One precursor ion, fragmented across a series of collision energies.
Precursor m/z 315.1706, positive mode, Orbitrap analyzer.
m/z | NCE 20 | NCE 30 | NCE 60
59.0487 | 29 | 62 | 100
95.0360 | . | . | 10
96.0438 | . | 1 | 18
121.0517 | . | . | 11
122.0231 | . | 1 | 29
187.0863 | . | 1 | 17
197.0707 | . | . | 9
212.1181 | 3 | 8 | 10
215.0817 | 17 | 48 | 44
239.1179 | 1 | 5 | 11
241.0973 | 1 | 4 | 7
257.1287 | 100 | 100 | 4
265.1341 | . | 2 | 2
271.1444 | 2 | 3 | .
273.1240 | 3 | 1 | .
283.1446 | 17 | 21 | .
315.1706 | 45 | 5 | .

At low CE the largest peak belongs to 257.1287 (C15H17N2O2+); by high CE, 59.0487 (C3H7O+) is largest.
1. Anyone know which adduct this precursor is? [M+H]+
2. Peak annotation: 283.1446 C17H19N2O2+, 257.1287 C15H17N2O2+, 239.1179 C15H15N2O+, 215.0817 C12H11N2O2+, 187.0863 C11H11N2O+, 122.0231 C6H4NO2+, 121.0517 C7H7NO+, 96.0438 C5H6NO+
3. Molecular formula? C18H22N2O3
4. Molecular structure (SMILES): COCCOc1cc(C(=O)Nc2ccccc2C(C)C)ccn1
